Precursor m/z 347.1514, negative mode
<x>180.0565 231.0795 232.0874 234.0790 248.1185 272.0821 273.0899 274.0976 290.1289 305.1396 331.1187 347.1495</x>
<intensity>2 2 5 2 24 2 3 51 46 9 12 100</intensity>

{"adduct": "[M-H]-", "formula": "C20H20N4O2", "fragments": "290.1289 C18H16N3O-; 274.0976 C17H12N3O-; 248.1185 C16H14N3-", "class": "Pyridines and derivatives / Bipyridines and oligopyridines", "smiles": "CCc1c(-c2ccc(C(=O)NC)nc2)cnc(N)c1-c1ccc(O)cc1", "instrument": "Orbitrap ID-X, MSn scans merged into one pseudo-MS2", "collision_energy": "stepped or merged NCE 20/40/45/60"}
